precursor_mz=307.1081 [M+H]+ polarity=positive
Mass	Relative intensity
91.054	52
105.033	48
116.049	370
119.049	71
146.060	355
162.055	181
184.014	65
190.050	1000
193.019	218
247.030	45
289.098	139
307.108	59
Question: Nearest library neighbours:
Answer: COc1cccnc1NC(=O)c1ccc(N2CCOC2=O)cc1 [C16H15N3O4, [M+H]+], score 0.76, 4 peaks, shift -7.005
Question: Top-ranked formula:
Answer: C18H14N2O3
Question: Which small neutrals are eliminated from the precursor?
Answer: H2O (water) to 289.098
Question: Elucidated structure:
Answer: O=C(Nc1cccc(C(C)=O)c1)c1ncc(-c2ccccc2)o1
Question: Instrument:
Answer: Orbitrap ID-X
Question: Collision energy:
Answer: NCE 30%
